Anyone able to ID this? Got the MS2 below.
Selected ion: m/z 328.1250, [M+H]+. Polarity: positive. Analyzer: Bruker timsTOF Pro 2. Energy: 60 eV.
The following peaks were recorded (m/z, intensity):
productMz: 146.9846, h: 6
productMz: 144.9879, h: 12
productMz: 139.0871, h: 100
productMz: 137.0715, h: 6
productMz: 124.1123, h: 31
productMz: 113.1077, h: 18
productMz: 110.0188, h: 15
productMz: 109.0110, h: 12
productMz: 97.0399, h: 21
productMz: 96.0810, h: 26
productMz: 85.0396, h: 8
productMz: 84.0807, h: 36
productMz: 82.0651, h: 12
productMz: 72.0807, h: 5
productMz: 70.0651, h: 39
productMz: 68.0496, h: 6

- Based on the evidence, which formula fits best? C15H22ClN3OS
- Enter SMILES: O=C(NCCc1ccc(Cl)s1)N1CCC(N2CCCC2)C1
